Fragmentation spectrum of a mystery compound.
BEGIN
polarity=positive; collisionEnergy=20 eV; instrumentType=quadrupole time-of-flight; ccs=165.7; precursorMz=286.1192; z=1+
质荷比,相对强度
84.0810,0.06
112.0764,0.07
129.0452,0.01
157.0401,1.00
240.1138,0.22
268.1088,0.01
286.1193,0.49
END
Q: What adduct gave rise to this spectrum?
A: [M+H]+
Q: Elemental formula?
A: C15H15N3O3
Q: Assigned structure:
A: CC1(C(=O)O)CCN(C(=O)c2ccc3nccnc3c2)C1
